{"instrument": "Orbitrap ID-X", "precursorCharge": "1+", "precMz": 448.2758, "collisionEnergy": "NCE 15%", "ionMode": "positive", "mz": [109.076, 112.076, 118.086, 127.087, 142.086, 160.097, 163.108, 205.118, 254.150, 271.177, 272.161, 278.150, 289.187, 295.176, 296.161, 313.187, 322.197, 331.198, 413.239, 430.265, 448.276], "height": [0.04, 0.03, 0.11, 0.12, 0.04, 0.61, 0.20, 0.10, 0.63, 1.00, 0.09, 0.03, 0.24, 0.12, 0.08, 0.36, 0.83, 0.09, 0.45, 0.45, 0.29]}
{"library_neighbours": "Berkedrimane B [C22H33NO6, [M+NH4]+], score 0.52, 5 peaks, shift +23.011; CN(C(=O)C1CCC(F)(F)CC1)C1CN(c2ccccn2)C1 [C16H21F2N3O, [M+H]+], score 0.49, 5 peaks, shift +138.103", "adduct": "[M+H]+", "formula": "C19H37N5O7", "smiles": "CNC1C(O)C(OC2C(N)CC(N)C(OC3OC(CN)=CCC3N)C2O)OCC1(C)O", "name": "sisomicin"}
